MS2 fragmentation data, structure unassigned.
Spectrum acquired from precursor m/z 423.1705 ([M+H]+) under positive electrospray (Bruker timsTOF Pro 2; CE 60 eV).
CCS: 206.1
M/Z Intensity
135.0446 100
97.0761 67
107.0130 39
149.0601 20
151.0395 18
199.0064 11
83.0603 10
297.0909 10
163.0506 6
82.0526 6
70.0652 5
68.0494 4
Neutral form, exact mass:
422.1624
Formula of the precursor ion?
C19H27N4O5S+
Assigned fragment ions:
297.0909 C13H17N2O4S+, 199.0064 C8H7O4S+, 135.0446 C8H7O2+, 107.0130 C6H3O2+, 97.0761 C5H9N2+, 83.0603 C4H7N2+, 82.0526 C4H6N2+, 70.0652 C4H8N+
Formula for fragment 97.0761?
C5H9N2+
The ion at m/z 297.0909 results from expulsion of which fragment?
C6H10N2O
Assigned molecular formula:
C19H26N4O5S
Compute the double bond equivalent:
9
Functional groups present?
tertiary amine, sulfonamide, benzene ring, piperazine
Structural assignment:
CC(C)(C)c1nc(CN2CCN(S(=O)(=O)c3ccc4c(c3)OCCO4)CC2)no1
